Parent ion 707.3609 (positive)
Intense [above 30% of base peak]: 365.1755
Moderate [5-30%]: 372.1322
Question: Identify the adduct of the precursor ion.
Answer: [2M+Na]+
Question: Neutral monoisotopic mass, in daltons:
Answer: 342.1856
Question: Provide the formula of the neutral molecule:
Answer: C19H23FN4O
Question: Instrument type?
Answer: Bruker timsTOF Pro 2
Question: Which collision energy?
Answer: 20 eV
Question: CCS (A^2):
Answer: 264.8
